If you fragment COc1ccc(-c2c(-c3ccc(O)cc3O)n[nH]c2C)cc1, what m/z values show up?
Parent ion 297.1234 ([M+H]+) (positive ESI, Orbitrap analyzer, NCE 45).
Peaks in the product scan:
134.060:27 147.068:48 212.095:48 227.118:93 282.100:35 297.124:100
